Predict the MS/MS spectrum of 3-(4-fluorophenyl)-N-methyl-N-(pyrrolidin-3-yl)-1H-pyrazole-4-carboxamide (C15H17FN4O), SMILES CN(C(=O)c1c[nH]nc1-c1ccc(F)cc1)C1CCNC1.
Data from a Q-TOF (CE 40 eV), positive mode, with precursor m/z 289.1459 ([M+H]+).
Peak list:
189.046	100	C10H6FN2O+
101.107	26	C5H13N2+
162.036	22
134.041	10
70.065	9	C4H8N+
73.076	7	C3H9N2+
